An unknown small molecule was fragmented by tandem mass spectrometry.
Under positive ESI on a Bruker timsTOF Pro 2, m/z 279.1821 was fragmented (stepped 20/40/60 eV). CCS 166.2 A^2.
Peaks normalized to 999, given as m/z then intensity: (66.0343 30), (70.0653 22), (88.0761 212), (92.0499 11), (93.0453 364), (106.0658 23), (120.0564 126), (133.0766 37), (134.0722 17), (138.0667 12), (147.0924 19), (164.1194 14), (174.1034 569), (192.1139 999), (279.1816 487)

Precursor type [M+H]+; M(neutral) = 279.1821 - 1.0073 = 278.1748 Da.
At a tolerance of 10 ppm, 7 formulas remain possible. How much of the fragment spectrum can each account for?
C14H22N4O2 +2.0 ppm, 100%
C12H27N2O3P -4.0 ppm, 80%
C13H27ClN2O2 -4.6 ppm, 80%
Formula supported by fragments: C14H22N4O2, +2.0 ppm, RDBE 6.
Observed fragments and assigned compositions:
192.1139 C10H14N3O+, loss of morpholine (C4H9NO)
174.1034 C10H12N3+, loss of C4H11NO2
120.0564 C6H6N3+, loss of C8H17NO2
93.0453 C5H5N2+, loss of C9H18N2O2
88.0761 C4H10NO+, loss of C10H13N3O
Cleavage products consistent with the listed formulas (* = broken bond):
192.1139 *C(C)(C)CNC(=O)c1ccnc(C)n1
93.0453 *c1ccnc(C)n1
88.0761 *N1CCOCC1
Everything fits Cc1nccc(C(=O)NCC(C)(C)N2CCOCC2)n1, a C14H22N4O2 molecule.
